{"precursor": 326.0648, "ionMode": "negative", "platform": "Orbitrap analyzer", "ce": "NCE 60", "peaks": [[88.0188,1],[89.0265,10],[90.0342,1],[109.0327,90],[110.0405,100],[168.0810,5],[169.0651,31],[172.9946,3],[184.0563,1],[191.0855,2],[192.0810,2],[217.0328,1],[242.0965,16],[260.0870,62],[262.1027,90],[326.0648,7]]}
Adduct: [M-H]-. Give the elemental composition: C18H14FNO2S. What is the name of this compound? N-(3-fluorophenyl)biphenyl-4-sulfonamide. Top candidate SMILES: c1c(F)cccc1NS(=O)(=O)c1ccc(-c2ccccc2)cc1.
